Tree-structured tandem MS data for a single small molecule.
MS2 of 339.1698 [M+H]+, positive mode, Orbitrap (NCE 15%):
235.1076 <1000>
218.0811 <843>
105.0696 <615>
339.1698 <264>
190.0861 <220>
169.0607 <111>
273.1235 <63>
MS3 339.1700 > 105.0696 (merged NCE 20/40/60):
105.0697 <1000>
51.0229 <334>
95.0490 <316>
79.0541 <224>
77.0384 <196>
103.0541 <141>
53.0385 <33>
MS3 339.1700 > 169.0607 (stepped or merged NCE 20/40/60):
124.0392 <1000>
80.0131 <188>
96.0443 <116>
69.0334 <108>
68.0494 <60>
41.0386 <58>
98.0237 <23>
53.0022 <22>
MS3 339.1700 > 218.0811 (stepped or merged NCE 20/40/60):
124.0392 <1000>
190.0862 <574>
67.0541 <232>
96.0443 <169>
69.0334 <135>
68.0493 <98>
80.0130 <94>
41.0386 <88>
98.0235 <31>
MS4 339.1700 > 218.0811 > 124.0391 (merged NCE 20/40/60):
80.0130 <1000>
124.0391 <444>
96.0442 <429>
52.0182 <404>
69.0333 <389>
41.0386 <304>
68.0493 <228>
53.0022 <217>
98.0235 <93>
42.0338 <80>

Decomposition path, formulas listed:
C20H23N2O3+ -(C12H14N2O3)-> C8H9+
C20H23N2O3+ -(C13H14)-> C7H9N2O3+
C20H23N2O3+ -(C8H11N)-> C12H12NO3+ -(C6H6O)-> C6H6NO2+
1. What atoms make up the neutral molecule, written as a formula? C20H22N2O3
2. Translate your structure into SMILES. CC(NC(=O)C(C)N1C(=O)C2C3C=CC(C3)C2C1=O)c1ccccc1
3. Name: 2-(1,3-dioxo-1,3,3a,4,7,7a-hexahydro-2H-4,7-methanoisoindol-2-yl)-N-(1-phenylethyl)propanamide
